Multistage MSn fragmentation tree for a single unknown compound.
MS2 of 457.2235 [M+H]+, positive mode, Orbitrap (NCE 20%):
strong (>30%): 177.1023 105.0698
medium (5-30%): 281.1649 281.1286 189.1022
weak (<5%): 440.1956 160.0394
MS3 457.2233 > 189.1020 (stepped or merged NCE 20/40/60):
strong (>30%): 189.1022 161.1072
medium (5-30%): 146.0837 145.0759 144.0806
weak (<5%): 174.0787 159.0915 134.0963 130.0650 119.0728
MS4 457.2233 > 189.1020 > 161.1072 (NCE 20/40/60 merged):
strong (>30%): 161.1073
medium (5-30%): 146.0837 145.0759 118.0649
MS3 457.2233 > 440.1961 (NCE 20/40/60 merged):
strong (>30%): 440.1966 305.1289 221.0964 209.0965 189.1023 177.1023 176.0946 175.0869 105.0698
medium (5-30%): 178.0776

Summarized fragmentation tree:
C27H29N4O3+ -(C16H16N2O2)-> C11H13N2O+ -(CO)-> C10H13N2+
C27H29N4O3+ -(H3N)-> C27H26N3O3+
1. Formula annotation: C27H28N4O3
2. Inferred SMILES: Cc1ccc(CNC(=O)c2cccc(CNC(=O)Nc3ccc4c(c3)CCC(=O)N4C)c2)cc1
